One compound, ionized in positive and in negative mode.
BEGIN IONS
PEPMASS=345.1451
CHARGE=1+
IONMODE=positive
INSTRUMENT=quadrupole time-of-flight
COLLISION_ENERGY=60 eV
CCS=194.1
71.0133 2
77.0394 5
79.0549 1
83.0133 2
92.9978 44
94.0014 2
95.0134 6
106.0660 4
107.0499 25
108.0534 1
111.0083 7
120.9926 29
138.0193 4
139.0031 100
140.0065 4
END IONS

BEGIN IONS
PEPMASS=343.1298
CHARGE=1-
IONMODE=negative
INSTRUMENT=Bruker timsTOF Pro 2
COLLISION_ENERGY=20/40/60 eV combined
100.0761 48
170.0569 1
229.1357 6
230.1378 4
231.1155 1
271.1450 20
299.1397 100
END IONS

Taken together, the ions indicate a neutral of 344.1378 from 345.1451 as [M+H]+, 344.1371 from 343.1298 as [M-H]-.
{"formula": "C18H20N2O5", "fragments": "from the [M+H]+ precursor, 139.0031 C6H3O4+, 120.9926 C6HO3+, 111.0083 C5H3O3+, 95.0134 C5H3O2+, 92.9978 C5HO2+", "smiles": "CC(=O)N(Cc1ccc(NC(=O)c2cc(C(=O)O)co2)cc1)C(C)C", "name": "5-[(4-{[N-(propan-2-yl)acetamido]methyl}phenyl)carbamoyl]furan-3-carboxylic acid"}
